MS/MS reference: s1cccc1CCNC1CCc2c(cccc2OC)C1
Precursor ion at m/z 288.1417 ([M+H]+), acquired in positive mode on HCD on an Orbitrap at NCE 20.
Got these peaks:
(111.026,114) C6H7S+
(128.053,81) C6H10NS+
(161.096,999) C11H13O+
(190.123,204) C12H16NO+
(288.142,685) C17H22NOS+
